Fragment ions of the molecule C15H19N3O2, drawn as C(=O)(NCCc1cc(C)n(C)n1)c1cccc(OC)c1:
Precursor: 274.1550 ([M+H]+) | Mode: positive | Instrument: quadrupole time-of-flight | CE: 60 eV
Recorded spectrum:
mass: [77.0394, 92.0264, 107.0497, 123.0920, 135.0447, 79.0553, 63.0240]
height: [1.00, 0.89, 0.29, 0.06, 0.06, 0.05, 0.02]
CCS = 167.4
